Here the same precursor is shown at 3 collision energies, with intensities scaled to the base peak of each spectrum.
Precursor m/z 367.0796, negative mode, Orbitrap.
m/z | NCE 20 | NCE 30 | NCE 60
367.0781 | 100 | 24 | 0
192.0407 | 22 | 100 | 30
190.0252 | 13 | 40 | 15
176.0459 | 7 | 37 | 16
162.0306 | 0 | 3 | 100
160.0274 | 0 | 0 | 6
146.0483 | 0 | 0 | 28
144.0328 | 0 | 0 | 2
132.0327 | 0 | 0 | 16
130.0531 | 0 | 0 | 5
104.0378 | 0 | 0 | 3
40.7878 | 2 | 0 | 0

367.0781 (C16H11N6O5-) rules the low-energy spectrum, and 162.0306 (C7H4N3O2-) rules the high-energy one.
1. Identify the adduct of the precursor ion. [M-H]-
2. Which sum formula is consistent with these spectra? C16H12N6O5
3. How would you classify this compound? Organoheterocyclic compounds / Benzimidazoles
4. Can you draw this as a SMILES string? O=[N+]([O-])c1ccc2nc(COCc3nc4ccc([N+](=O)[O-])cc4[nH]3)[nH]c2c1
